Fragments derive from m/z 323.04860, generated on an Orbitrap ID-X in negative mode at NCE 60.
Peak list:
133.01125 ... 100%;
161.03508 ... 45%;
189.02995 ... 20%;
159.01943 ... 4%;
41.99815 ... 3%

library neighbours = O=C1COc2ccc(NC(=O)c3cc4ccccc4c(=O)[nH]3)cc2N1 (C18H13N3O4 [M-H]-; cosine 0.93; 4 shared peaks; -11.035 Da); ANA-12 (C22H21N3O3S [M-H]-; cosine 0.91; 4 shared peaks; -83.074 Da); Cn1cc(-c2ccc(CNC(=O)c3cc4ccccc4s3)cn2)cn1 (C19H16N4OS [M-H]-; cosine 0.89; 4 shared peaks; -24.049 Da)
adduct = [M-H]-
neutral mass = 324.0569
formula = C17H12N2O3S
fragments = 189.02995 C9H5N2O3-, 161.03508 C8H5N2O2-, 133.01125 C8H5S-
diagnostic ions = 41.99815 = cyanate
smiles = O=C1COc2ccc(NC(=O)c3cc4ccccc4s3)cc2N1
